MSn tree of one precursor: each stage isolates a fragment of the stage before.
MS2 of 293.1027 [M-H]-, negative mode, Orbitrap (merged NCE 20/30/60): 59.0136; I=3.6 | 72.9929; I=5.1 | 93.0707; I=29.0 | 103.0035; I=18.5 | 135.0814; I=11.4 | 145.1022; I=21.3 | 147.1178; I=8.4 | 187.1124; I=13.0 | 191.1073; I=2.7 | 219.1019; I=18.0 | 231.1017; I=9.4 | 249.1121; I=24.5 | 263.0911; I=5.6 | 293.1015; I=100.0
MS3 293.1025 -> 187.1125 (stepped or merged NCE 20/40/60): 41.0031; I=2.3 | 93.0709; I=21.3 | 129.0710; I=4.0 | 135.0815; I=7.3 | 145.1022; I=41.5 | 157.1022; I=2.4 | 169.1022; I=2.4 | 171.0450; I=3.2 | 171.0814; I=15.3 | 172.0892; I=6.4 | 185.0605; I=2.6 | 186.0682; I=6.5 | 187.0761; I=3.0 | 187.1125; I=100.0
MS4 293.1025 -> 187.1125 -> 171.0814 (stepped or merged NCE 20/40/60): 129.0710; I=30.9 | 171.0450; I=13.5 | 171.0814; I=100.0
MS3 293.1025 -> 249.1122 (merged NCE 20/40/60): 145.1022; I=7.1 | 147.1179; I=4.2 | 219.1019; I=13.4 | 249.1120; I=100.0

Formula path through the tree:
C15H17O6- -(C2H2O5)-> C13H15O- -(CH4)-> C12H11O-
C15H17O6- -(CO2)-> C14H17O4-
Formula:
C15H18O6
Compound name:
Pentalenolactone O
Assigned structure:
CC1=CC23C(COC(=O)C2(O)CO)C(C(=O)O)=CC3C1C
